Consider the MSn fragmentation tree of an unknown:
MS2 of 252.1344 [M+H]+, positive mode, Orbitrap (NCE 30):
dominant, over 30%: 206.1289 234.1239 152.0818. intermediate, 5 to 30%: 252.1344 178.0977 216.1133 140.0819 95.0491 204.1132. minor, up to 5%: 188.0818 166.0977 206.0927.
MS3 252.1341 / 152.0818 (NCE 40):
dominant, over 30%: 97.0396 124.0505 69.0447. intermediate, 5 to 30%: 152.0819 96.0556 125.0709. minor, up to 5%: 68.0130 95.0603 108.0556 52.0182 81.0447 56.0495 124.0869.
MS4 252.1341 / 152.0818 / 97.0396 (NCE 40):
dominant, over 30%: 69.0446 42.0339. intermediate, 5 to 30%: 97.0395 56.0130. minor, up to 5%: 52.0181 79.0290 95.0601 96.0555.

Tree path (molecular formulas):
C12H18N3O3+, minus C5H8O2 gives C7H10N3O+, minus C3H5N gives C4H5N2O+
- So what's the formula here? C12H17N3O3
- Structure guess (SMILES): CCn1ccnc(N2CCC(C(=O)O)CC2)c1=O
